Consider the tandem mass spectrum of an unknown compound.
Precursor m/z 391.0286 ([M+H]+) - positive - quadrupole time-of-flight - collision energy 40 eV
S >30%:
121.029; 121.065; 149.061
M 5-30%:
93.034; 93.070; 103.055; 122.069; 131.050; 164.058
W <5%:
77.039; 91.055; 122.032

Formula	C17H15BrN2O4
Groups	amide; lactam; benzene ring; aryl bromide
Smiles	CCOc1ccccc1C(=O)Nc1cc2c(cc1Br)NC(=O)CO2
